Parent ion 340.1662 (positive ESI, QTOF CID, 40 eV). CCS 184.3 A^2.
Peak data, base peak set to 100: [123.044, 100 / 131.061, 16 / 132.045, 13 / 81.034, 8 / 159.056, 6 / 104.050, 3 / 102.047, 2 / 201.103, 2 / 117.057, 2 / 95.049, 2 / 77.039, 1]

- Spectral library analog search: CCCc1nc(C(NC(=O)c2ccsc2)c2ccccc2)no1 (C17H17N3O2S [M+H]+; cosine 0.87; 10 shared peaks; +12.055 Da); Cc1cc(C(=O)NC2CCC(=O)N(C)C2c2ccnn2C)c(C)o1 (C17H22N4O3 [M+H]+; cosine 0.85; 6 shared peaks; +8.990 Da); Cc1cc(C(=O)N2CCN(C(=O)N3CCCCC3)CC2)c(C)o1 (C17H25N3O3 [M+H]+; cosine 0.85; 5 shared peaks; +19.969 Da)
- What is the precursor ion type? [M+H]+
- Determine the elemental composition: C19H21N3O3
- Annotated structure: CCCc1nc(C(NC(=O)c2cc(C)oc2C)c2ccccc2)no1
- Structure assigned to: 2,5-dimethyl-N-[phenyl(5-propyl-1,2,4-oxadiazol-3-yl)methyl]furan-3-carboxamide
